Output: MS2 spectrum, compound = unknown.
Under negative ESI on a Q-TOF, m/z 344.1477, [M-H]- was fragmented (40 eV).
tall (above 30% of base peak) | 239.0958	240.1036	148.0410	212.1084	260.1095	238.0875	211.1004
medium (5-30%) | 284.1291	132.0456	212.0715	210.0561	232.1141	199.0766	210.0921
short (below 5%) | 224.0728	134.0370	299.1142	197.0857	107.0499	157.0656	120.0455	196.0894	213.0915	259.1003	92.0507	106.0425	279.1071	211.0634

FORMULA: C17H22F3NO3
SMILES: Cc1cc(NC(=O)C2CCCCC2C(F)(F)F)ccc1OCCO
